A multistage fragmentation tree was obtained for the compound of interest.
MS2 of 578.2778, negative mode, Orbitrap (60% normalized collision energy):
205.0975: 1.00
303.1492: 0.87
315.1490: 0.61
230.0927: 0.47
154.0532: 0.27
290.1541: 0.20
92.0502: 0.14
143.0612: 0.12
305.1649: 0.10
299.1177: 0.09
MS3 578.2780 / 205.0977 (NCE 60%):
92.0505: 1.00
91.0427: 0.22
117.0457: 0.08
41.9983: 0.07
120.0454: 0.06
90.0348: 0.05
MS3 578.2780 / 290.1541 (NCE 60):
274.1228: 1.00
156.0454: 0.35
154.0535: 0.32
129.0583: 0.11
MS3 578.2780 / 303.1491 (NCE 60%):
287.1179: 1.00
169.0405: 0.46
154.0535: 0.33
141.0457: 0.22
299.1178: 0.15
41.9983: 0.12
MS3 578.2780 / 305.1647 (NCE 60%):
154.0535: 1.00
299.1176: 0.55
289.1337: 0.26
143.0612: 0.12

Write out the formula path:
C34H36N5O4-, minus C23H23N3O2 gives C11H13N2O2-
- Anyone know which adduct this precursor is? [M-H]-
- Which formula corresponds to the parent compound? C34H37N5O4
- What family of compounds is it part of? Benzenoids > Benzene and substituted derivatives > Anilides
- Tentative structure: Cc1c(NC(=O)c2ccc(C(C)(C)C)cc2)cccc1-c1cn(C)c(=O)c(Nc2ccc(C(=O)N3CCOCC3)cc2)n1
